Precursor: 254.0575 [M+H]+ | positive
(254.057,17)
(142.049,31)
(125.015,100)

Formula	C12H12ClNO3
Precursor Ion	C12H13ClNO3+
Fragments	142.049 C6H8NO3+, 125.015 C7H6Cl+
Smiles	O=C(O)C1CC(=O)N(Cc2ccc(Cl)cc2)C1
Instrument	Orbitrap ID-X
Collision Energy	20% (normalized)
